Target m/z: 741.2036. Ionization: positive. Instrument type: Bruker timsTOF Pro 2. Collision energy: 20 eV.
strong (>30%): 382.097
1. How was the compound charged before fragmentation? [2M+Na]+
2. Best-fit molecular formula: C21H14FN3O2
